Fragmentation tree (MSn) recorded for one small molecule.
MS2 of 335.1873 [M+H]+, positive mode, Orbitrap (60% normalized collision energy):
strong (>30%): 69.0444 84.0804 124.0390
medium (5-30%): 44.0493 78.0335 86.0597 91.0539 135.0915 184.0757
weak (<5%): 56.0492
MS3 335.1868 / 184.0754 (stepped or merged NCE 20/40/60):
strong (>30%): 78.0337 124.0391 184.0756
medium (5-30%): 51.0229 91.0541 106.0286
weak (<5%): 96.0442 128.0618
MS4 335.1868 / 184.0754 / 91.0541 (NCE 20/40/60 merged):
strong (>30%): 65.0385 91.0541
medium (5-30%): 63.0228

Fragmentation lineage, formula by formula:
C20H23N4O+, minus C8H13N3 gives C12H10NO+, minus C5H3NO gives C7H7+
formula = C20H22N4O
smiles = O=C(c1ccc(Cc2ccccc2)[nH]1)N1CCCCC1c1ncc[nH]1
